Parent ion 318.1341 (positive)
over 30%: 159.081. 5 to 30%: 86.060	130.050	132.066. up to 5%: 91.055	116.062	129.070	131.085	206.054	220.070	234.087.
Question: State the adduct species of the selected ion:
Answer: [M+H]+
Question: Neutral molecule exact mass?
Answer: 317.1263
Question: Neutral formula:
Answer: C17H19NO5
Question: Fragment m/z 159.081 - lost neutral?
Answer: C6H9NO4
Question: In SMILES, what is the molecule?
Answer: C1(C(=O)O)CN(C(=O)Cc2coc3cc(C)c(C)cc23)CCO1
Question: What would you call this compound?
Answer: 4-[2-(5,6-dimethyl-1-benzofuran-3-yl)acetyl]morpholine-2-carboxylic acid
Question: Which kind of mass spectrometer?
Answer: Bruker timsTOF Pro 2
Question: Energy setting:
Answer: 40 eV
Question: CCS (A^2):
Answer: 174.3
